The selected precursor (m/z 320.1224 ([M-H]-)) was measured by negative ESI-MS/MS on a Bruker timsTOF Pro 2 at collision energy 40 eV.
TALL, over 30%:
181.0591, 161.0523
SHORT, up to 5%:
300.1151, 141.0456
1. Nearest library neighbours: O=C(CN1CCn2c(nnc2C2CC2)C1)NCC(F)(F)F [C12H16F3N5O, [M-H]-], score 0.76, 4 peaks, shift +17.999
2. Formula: C16H17F2N3O2
3. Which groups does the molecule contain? amide; lactam; benzene ring; indole
4. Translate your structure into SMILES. O=C(CC1CCCC(=O)N1)Nc1ccc2ccn(C(F)F)c2c1
5. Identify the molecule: N-[1-(difluoromethyl)-1H-indol-6-yl]-2-(6-oxopiperidin-2-yl)acetamide
